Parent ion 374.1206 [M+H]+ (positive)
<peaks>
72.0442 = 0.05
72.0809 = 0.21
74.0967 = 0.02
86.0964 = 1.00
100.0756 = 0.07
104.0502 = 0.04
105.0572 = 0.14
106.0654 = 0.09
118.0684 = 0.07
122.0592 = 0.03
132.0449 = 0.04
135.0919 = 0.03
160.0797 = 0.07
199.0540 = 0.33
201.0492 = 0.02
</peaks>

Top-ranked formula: C15H23N3O4S2
For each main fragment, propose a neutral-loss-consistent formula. 199.0540 C8H11N2O2S+, 86.0964 C5H12N+, 72.0809 C4H10N+
Proposed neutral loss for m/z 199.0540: C7H13NO2S
Q: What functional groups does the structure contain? amide, sulfonamide, thioether, benzene ring
Annotated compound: N,N-diethyl-2-[({[4-(methylsulfamoyl)phenyl]carbamoyl}methyl)sulfanyl]acetamide
Annotated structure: CNS(=O)(=O)c1ccc(NC(=O)CSCC(=O)N(CC)CC)cc1
Which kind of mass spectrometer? Bruker timsTOF Pro 2
Collision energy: 60 eV
CCS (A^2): 197.0
